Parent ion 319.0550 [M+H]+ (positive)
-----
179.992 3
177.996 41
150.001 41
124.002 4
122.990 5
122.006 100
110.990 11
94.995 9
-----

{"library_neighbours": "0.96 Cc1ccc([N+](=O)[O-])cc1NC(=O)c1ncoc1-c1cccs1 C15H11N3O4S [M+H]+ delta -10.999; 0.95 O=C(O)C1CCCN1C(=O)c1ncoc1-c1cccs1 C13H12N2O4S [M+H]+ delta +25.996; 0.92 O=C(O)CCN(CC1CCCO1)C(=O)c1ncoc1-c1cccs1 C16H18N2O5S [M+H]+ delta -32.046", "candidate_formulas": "C15H11FN2O3S (+0.9 ppm), C8H19N2O5PS2 (+1.3 ppm), C8H15ClN2O9 (+3.5 ppm), C11H7FN8OS (+9.3 ppm); 88 CHNOPSFCl formulas within 10 ppm", "formula": "C15H11FN2O3S", "smiles": "c1(OC)cc(F)ccc1NC(=O)c1ncoc1-c1cccs1", "instrument": "Bruker timsTOF Pro 2", "collision_energy": "40 eV", "ccs": "166.0"}
